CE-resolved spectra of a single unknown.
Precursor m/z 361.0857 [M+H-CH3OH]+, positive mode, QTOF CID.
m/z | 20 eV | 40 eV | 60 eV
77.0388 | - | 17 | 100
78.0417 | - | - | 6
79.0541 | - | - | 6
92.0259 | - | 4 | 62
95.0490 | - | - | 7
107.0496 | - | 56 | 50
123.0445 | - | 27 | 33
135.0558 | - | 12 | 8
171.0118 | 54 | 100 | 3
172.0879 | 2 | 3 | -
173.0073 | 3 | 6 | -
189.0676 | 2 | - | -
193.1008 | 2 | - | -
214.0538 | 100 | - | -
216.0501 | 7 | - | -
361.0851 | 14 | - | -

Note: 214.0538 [C9H12NO3S+] is the top peak at low CE, replaced by 77.0388 [C6H5+] once the energy is high.
Key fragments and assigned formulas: 214.0538 C9H12NO3S+; 171.0118 C7H7O3S+; 123.0445 C7H7O2+; 107.0496 C7H7O+; 92.0259 C6H4O+; 77.0388 C6H5+. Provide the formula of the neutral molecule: C18H20N2O6S. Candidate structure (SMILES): COC(=O)c1ccccc1NC(=O)CN(C)S(=O)(=O)c1ccc(OC)cc1.
